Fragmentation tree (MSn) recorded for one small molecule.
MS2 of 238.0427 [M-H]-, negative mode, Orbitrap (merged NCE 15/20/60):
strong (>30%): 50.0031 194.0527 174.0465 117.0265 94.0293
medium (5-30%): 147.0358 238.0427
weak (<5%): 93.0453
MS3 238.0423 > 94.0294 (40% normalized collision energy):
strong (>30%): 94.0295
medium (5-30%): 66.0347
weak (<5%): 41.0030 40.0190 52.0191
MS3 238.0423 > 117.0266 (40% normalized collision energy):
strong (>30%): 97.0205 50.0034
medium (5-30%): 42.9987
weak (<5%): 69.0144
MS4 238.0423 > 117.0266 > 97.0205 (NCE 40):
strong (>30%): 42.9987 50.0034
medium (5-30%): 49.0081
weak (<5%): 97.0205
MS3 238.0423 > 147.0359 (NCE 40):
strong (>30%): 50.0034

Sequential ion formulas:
C10H6F2N3O2- -(C6H3NO2)-> C4H3F2N2- -(FH)-> C4H2FN2-
FORMULA: C10H7F2N3O2
SMILES: O=C(O)c1cnn(-c2ccncc2)c1C(F)F
